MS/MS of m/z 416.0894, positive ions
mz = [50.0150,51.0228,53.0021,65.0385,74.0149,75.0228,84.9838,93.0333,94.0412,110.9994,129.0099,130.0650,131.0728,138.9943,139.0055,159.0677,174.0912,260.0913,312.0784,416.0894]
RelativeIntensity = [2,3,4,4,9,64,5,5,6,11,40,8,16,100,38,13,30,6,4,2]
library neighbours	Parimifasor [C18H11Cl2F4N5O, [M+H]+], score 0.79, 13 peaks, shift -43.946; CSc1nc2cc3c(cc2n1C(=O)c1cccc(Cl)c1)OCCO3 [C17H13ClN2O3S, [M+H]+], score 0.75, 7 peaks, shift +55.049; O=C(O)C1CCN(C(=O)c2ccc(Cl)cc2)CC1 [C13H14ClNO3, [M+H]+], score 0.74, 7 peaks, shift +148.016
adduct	[M+H]+
neutral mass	415.0823
formula	C21H18ClNO6
fragments	174.0912 C11H12NO+, 159.0677 C10H9NO+, 138.9943 C7H4ClO+, 131.0728 C9H9N+, 130.0650 C9H8N+, 110.9994 C6H4Cl+, 75.0228 C6H3+, 74.0149 C6H2+
diagnostic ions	130.0650 = indolylmethyl (quinolinium)
rdbe	13
class	Benzoylindoles
name	acemetacin
smiles	OC(=O)COC(=O)Cc1c(C)n(C(=O)c2ccc(Cl)cc2)c2ccc(OC)cc12
instrument	Orbitrap ID-X, MSn scans merged into one pseudo-MS2
collision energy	NCE 15/20/40/60 merged
